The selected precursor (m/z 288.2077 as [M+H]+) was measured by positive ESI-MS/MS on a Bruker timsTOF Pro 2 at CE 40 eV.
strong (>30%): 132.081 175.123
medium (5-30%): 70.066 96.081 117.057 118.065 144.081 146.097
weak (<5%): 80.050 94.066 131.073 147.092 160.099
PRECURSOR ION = C17H26N3O+
FRAGMENTS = 175.123 C11H15N2+, 146.097 C10H12N+, 144.081 C10H10N+, 132.081 C9H10N+, 118.065 C8H8N+, 117.057 C8H7N+, 96.081 C6H10N+, 70.066 C4H8N+
FORMULA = C17H25N3O
GROUPS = amide, tertiary amine, pyridine, piperidine
SMILES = O=C(CN1CCC(c2ccccn2)CC1)N1CCCCC1
